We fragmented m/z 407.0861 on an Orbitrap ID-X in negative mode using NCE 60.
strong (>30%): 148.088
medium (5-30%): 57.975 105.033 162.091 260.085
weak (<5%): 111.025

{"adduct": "[M+Cl]-", "precursor_ion": "C17H17ClFN6OS-", "fragments": "111.025 C6H4FO-", "formula": "C17H17FN6OS", "smiles": "CC(C)Cc1cc(-c2nn3c(COc4ccc(F)cc4)nnc3s2)n[nH]1"}
